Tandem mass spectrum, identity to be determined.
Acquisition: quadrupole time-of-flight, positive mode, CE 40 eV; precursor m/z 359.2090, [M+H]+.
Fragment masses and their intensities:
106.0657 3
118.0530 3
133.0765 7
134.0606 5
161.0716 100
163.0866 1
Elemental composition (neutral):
C19H26N4O3
Connectivity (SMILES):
NC(=O)C1CCC(C2CCN(C(=O)c3ccc(NC4CC4)nc3)CC2)O1
